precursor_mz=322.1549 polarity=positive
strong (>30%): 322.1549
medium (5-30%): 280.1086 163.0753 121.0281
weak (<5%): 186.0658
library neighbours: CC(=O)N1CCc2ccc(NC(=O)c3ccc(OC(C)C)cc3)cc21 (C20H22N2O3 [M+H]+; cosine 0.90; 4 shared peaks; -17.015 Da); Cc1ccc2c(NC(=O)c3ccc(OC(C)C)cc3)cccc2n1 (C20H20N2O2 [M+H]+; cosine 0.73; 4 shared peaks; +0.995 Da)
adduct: [M+H]+
candidate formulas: C19H19N3O2 (-0.3 ppm), C14H22F3N3S (-3.2 ppm), C16H20FN3O3 (-3.9 ppm); 17 CHNOPSFCl formulas within 5 ppm
formula: C19H19N3O2
fragments: 280.1086 C16H14N3O2+; 163.0753 C10H11O2+; 121.0281 C7H5O2+
groups: amide, benzene ring, pyrazole
smiles: CC(C)Oc1ccc(C(=O)Nc2cccc(-c3ccn[nH]3)c2)cc1
instrument: Orbitrap ID-X
collision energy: 20% (normalized)
